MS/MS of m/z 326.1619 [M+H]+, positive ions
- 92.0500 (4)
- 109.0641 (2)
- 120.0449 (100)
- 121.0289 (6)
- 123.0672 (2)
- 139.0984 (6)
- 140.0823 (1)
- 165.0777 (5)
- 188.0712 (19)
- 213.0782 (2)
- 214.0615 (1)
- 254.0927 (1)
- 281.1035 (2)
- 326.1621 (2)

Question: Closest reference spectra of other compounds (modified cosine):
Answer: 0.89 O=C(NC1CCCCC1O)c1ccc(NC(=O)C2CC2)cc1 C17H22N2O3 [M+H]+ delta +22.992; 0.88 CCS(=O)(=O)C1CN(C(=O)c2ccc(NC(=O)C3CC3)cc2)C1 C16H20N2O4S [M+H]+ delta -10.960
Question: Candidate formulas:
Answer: C17H19N5O2 (+2.3 ppm), C13H27NO6S (-4.0 ppm), C9H23N7O4S (+4.3 ppm), C14H20F5N3 (-9.6 ppm); 31 CHNOPSFCl formulas within 10 ppm
Question: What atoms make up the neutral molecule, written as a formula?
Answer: C17H19N5O2
Question: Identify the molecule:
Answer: 4-cyclopropaneamido-N-[4-(dimethylamino)pyrimidin-5-yl]benzamide
Question: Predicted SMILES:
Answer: O=C(Nc1ccc(C(=O)Nc2cncnc2N(C)C)cc1)C1CC1
Question: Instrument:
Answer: Bruker timsTOF Pro 2
Question: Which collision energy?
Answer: 40 eV
Question: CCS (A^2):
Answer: 188.9
